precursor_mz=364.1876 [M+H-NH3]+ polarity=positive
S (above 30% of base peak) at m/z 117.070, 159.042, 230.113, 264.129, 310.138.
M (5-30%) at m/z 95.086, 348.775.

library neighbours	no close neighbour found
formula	C21H27F3N2O
fragments	159.042 C8H6F3+, 117.070 C9H9+, 95.086 C7H11+
groups	amide, primary amine, benzene ring, piperidine, trifluoromethyl
smiles	NC1CCC2(CC1)CC2C(=O)N1CCC(c2ccc(C(F)(F)F)cc2)CC1
instrument	Bruker timsTOF Pro 2
collision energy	40 eV
ccs	212.4
